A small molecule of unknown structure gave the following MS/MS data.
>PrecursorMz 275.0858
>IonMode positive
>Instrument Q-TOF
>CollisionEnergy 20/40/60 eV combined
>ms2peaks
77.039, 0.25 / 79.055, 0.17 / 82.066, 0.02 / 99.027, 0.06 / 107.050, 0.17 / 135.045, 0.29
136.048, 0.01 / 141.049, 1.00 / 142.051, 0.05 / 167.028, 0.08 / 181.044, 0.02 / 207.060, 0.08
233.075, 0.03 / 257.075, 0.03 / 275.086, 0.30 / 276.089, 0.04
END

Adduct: [M+H]+
Formula: C14H14N2O2S
Smiles: O=C(Nc1nc2c(s1)CCC2)C1CC1c1ccco1
